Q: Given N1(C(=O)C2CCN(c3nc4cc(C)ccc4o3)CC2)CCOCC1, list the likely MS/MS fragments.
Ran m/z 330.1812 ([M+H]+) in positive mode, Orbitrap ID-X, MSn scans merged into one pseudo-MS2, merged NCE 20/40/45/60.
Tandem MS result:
77.0385 7
79.0541 11
91.0541 13
95.0490 21
104.0494 9
107.0491 10
161.0709 100
182.1176 11
187.0865 23
215.1180 87
243.1129 15
330.1811 60
